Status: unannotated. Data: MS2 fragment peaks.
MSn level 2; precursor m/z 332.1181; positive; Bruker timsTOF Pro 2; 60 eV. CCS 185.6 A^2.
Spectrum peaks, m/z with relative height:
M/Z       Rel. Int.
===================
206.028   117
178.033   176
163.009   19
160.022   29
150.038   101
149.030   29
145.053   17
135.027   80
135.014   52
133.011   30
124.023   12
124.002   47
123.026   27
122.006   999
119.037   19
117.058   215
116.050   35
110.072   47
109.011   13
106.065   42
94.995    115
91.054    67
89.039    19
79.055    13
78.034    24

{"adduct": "[M+H]+", "formula": "C15H17N5O2S", "groups": "amide; lactam; thioether; benzene ring", "smiles": "Cc1nc(CCNC(=O)c2ccc3c(c2)NC(=O)C(C)S3)n[nH]1"}
